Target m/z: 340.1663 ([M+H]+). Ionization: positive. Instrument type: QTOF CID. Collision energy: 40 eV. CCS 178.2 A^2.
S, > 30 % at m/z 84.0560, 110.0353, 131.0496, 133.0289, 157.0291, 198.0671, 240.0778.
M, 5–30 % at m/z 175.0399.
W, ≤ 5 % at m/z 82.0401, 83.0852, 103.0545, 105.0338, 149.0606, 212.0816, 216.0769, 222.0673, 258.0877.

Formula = C19H21N3O3
Smiles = O=C(CC1OC(=O)c2ccccc21)Nc1ccnn1C1CCCCC1
